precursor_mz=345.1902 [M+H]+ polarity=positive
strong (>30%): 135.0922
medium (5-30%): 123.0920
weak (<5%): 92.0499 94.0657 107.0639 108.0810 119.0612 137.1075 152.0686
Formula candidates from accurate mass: C12H29ClN4O5 (+0.8 ppm), C16H23F3N4O (+1.5 ppm), C15H28ClF3N2O (-3.8 ppm), C16H26F2N4S (-4.9 ppm); 44 CHNOPSFCl formulas within 10 ppm. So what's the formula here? C16H23F3N4O. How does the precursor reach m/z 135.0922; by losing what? C8H13F3N2O. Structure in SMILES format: CC(=O)N1CC(NCc2cnccc2N(C)C)CCC1C(F)(F)F. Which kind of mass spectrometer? Bruker timsTOF Pro 2. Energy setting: 40 eV. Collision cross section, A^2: 174.9.
